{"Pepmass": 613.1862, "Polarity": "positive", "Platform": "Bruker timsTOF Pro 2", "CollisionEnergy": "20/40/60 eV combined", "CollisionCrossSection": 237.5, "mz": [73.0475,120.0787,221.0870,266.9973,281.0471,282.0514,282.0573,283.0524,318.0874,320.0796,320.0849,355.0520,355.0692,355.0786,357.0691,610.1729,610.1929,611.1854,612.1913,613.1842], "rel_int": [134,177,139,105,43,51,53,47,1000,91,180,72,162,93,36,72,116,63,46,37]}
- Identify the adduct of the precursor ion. [2M+Na]+
- Monoisotopic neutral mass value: 295.0975
- So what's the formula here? C15H18ClNO3
- Fragment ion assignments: 120.0787 C6H11NNa+
- Canonical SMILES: O=C(Cc1ccc(Cl)cc1)NC1(C(=O)O)CCCCC1
- What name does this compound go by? 1-[2-(4-chlorophenyl)acetamido]cyclohexane-1-carboxylic acid
